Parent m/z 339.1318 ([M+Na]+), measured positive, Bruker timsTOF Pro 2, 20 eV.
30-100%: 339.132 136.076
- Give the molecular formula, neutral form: C17H20N2O4
- MS2 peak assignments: 136.076 C8H10NO+
- Identify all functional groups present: ester, pyridine
- Translate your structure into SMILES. O=C(OCCCn1ccccc1=O)c1noc2c1CCCCC2
